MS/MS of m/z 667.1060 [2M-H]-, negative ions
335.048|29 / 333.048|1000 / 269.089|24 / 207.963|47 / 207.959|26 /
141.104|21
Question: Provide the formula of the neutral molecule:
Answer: C13H16ClFN2O3S
Question: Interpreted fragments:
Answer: 333.048 C13H15ClFN2O3S-
Question: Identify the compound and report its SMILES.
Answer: CN1CCC(CNS(=O)(=O)c2cc(F)cc(Cl)c2)CC1=O
Question: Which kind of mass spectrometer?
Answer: Bruker timsTOF Pro 2
Question: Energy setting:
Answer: stepped 20/40/60 eV
Question: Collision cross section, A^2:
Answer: 243.1
